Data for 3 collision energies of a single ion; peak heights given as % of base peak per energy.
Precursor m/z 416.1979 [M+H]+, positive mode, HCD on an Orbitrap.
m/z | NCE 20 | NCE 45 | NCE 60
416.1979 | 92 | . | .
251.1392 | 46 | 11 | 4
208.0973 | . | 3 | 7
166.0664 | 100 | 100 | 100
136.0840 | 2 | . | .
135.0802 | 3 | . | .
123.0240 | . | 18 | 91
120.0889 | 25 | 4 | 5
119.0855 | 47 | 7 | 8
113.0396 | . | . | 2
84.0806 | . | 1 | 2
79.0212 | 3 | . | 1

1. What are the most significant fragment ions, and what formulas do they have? 251.1392 C13H19N2O3+; 166.0664 C9H9FNO+; 123.0240 C7H4FO+
2. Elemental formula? C22H26FN3O4
3. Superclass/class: Diazinanes / Piperazines
4. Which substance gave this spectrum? Flesinoxan
5. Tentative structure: O=C(NCCN1CCN(c2cccc3c2OCC(CO)O3)CC1)c1ccc(F)cc1
